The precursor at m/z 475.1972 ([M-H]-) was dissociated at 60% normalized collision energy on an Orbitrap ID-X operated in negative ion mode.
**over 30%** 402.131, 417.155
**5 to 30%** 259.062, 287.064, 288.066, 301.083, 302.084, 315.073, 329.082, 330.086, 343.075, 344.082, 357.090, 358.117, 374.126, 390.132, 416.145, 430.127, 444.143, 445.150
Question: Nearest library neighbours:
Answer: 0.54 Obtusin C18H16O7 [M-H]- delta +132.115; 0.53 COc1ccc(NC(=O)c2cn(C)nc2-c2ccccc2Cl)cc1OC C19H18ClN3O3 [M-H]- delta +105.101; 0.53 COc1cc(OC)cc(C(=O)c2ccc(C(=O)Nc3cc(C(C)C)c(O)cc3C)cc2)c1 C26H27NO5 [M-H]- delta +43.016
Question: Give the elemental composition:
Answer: C26H28N4O5
Question: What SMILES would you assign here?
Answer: COCCCNC(=O)c1cc(-c2ccc(OC)c(OC)c2)nc2n[nH]c(-c3ccc(OC)cc3)c12
